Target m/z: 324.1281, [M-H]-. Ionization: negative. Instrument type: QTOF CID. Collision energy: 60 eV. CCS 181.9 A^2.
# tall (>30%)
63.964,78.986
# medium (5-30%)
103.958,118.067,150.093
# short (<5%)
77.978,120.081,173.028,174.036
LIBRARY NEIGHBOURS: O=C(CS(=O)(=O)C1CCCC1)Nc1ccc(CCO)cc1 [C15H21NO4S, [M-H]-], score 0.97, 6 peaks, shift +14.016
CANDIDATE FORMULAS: C16H23NO4S (+1.8 ppm), C18H25Cl2N (-3.2 ppm), C15H26Cl2FNO (-6.7 ppm), C11H21F2N5O2S (-9.3 ppm); 38 CHNOPSFCl formulas within 10 ppm
FORMULA: C16H23NO4S
FRAGMENTS: 118.067 C8H8N-, 78.986 CH3O2S-, 63.964 O2S-
SMILES: COC(C)c1cccc(NC(=O)CS(=O)(=O)C2CCCC2)c1
